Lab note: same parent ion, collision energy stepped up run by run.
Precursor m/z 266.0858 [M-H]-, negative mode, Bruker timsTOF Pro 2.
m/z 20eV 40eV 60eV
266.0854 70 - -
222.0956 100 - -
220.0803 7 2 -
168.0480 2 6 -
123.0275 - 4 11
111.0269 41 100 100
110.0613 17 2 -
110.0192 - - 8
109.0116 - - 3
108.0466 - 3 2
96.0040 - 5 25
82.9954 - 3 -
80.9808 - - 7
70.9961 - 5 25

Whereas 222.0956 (C12H16NOS-) is the most intense fragment under gentle conditions, 111.0269 (C6H7S-) prevails under harsh ones.
FRAGMENTS	222.0956 C12H16NOS-; 123.0275 C7H7S-; 111.0269 C6H7S-; 110.0613 C6H8NO-; 96.0040 C5H4S-
FORMULA	C13H17NO3S
SMILES	Cc1cc(C(=O)N2CCCCC2C(=O)O)sc1C
